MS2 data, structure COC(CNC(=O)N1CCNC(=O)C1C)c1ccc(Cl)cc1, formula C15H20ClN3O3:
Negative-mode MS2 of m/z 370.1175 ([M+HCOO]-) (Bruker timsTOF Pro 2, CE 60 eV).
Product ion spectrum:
MZ	84.045	113.073	109.039	150.008	111.056	83.061	150.012	111.000	178.007
intensity	100	78	45	21	16	14	9	7	5
ion	C4H6NO-	C5H9N2O-	C5H5N2O-	-	C5H7N2O-	C4H7N2-	C8H5ClN-	C6H4Cl-	C9H5ClNO-
Ion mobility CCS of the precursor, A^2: 184.8
